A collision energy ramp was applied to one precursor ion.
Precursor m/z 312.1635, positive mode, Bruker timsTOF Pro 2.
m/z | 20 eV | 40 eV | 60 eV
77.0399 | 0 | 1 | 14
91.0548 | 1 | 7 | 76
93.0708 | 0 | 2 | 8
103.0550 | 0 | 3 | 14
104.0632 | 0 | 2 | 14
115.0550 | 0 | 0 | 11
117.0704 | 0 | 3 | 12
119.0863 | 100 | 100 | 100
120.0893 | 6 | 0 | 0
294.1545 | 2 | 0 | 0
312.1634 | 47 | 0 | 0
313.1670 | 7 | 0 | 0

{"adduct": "[M+H]+", "fragments": "119.0863 C9H11+; 117.0704 C9H9+; 115.0550 C9H7+; 104.0632 C8H8+; 103.0550 C8H7+; 91.0548 C7H7+; 77.0399 C6H5+", "formula": "C16H25NO3S", "name": "4-({[(3,5-dimethylphenyl)methyl](methyl)amino}methyl)-4-hydroxy-1lambda6-thiane-1,1-dione", "smiles": "Cc1cc(C)cc(CN(C)CC2(O)CCS(=O)(=O)CC2)c1"}
